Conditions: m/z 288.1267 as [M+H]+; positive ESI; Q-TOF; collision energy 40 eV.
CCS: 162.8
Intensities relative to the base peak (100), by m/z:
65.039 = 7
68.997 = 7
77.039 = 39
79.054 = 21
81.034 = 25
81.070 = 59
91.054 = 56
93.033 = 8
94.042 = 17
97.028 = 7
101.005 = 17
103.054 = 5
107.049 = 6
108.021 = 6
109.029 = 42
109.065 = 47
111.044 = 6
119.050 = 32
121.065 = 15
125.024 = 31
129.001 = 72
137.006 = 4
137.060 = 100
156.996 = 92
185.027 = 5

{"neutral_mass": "287.1191", "formula": "C13H21NO4S", "fragments": "137.060 C8H9O2+; 119.050 C8H7O+; 109.065 C7H9O+; 91.054 C7H7+; 77.039 C6H5+", "diagnostic_ions": "77.039 = phenyl", "name": "2,5-diethoxy-N-(propan-2-yl)benzene-1-sulfonamide", "smiles": "c1(OCC)ccc(OCC)cc1S(=O)(=O)NC(C)C"}
